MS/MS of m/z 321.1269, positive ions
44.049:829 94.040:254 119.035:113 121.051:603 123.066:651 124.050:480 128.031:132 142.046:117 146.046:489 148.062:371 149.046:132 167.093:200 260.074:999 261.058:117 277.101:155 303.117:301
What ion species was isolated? [M+H]+. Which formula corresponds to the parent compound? C14H14F2N6O. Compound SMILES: Cn1ncc2c(NCCO)nc(Nc3ccc(F)c(F)c3)nc21. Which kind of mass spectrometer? Orbitrap ID-X. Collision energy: NCE 60%.
